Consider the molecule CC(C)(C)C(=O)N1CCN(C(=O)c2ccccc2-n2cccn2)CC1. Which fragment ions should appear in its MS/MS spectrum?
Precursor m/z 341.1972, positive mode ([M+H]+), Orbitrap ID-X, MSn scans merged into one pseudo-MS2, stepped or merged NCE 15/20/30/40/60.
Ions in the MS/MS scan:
63.0229 4
77.0385 2
89.0385 21
90.0338 5
95.0491 4
104.0256 4
104.0494 2
116.0495 18
120.0444 3
128.0495 3
130.0288 5
130.0399 3
142.0526 3
143.0604 2
144.0444 6
153.0447 2
163.0503 4
171.0554 100
